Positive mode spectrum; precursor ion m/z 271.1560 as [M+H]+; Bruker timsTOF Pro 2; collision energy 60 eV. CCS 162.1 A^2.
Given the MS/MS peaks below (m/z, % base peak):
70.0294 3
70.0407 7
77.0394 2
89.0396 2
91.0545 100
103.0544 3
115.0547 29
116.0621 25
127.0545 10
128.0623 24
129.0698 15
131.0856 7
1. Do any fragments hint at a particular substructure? 91.0545 = benzyl/tropylium; 77.0394 = phenyl
2. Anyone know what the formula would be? C15H18N4O
3. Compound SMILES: CCn1nncc1C(=O)NCC1Cc2ccccc2C1
